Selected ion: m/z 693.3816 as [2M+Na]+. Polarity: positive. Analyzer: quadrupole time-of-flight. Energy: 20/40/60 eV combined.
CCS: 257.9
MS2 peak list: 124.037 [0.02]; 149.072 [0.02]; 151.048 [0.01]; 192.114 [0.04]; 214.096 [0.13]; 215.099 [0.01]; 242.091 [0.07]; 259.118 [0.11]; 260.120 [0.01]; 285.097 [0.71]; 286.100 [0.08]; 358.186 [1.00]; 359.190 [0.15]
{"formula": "C16H25N5O3", "fragments": "358.186 C16H25N5NaO3+, 285.097 C12H14N4NaO3+, 242.091 C11H13N3NaO2+, 214.096 C10H13N3NaO+, 192.114 C10H14N3O+", "smiles": "Cc1cccc(NC(=O)CN(C)CC(=O)NC(=O)NC(C)(C)C)n1"}
